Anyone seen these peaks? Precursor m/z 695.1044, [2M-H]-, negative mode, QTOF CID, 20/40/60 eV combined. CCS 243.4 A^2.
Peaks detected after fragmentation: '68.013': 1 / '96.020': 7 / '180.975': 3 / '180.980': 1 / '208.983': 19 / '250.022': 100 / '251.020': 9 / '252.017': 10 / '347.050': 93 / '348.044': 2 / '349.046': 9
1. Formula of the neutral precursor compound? C14H13ClN6OS
2. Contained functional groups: thioether, benzene ring, aryl chloride
3. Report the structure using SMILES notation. C=CCn1c(SCc2nc(=O)[nH][nH]2)nnc1-c1cccc(Cl)c1
